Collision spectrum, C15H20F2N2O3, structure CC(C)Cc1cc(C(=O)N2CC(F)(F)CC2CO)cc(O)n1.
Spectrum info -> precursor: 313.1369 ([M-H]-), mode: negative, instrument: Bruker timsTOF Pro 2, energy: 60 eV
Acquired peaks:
strong (>30%): 122.097 150.093
medium (5-30%): 108.046
weak (<5%): 94.030 107.038 107.040 134.061 145.051 155.039 157.052 172.065 173.050 174.056 175.089 199.053
